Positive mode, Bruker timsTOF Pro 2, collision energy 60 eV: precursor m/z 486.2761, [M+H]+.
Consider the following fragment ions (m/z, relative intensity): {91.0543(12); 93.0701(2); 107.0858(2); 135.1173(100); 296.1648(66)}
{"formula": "C30H35N3O3", "name": "N-({4-[(1-benzyl-2-oxopyrrolidin-3-yl)carbamoyl]phenyl}methyl)adamantane-1-carboxamide", "smiles": "O=C(NC1CCN(Cc2ccccc2)C1=O)c1ccc(CNC(=O)C23CC4CC(CC(C4)C2)C3)cc1"}
